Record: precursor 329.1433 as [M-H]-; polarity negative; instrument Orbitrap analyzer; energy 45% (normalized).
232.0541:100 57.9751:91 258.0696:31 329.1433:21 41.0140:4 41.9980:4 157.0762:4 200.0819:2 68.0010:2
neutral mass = 330.1514
formula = C17H22N4OS
precursor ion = C17H21N4OS-
diagnostic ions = 41.9980 = cyanate
smiles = Cc1ccccc1Cc1n[nH]c(SCCN2CCCC2)nc1=O
